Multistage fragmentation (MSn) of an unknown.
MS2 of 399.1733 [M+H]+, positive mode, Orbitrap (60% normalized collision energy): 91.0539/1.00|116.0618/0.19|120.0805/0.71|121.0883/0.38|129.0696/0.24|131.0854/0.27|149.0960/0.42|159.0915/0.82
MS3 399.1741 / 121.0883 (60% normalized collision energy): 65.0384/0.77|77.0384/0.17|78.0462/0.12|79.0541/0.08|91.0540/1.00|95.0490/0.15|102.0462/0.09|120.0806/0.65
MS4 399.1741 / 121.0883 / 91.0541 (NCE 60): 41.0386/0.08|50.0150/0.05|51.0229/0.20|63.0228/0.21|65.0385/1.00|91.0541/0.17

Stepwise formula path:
C22H27N2O3S+, minus C14H16NO3S gives C8H11N+, minus CH4N gives C7H7+
Which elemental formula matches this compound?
C22H26N2O3S
Proposed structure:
Cc1ccc(N2CC(CNS(=O)(=O)c3ccc4c(c3)CCCC4)CC2=O)cc1
